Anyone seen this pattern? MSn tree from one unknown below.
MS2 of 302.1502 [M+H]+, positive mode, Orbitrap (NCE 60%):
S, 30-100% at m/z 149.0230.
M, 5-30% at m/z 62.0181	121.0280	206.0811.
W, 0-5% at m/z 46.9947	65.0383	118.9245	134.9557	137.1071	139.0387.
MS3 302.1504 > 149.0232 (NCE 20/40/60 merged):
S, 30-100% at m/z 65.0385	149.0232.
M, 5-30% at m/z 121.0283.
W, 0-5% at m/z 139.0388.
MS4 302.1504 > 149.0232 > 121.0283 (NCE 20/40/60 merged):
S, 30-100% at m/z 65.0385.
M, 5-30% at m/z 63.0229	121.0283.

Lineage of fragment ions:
C16H20N3O3+ -(C8H15N3)-> C8H5O3+ -(CO)-> C7H5O2+
Chemical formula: C16H19N3O3. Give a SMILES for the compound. Cc1cc(C)n(CC(C)NC(=O)c2ccc3c(c2)OCO3)n1.
